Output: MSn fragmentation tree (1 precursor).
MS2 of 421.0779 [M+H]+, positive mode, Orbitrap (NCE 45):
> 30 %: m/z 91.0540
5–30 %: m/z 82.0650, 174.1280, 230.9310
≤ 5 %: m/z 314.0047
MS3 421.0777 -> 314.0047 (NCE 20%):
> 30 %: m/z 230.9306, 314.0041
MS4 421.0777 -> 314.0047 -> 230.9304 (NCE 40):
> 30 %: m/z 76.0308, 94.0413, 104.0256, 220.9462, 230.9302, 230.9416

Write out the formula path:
C19H22IN2O+ -(C7H9N)-> C12H13INO+ -(C5H9N)-> C7H4IO+
1. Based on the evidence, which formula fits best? C19H21IN2O
2. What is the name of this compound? 4-IBP
3. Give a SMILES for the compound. O=C(NC1CCN(Cc2ccccc2)CC1)c1ccc(I)cc1
